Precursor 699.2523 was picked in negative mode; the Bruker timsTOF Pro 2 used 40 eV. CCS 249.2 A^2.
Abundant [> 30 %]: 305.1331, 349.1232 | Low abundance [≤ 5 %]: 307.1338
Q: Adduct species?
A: [2M-H]-
Q: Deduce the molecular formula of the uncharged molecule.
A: C17H22N2O4S
Q: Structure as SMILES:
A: c1cc(N2CCCC3(CC=CCC3)C2)c(C(=O)O)cc1S(N)(=O)=O
